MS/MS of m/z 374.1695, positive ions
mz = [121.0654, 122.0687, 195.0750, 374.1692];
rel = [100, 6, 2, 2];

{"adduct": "[M+H]+", "formula": "C17H22F3N3O3", "fragments": "121.0654 C8H9O+", "smiles": "c1cc(OC)ccc1CN(C)C(=O)CN1CCN(CC(F)(F)F)C(=O)C1", "name": "N-[(4-methoxyphenyl)methyl]-N-methyl-2-[3-oxo-4-(2,2,2-trifluoroethyl)piperazin-1-yl]acetamide", "instrument": "Bruker timsTOF Pro 2", "collision_energy": "20 eV", "ccs": "184.2"}
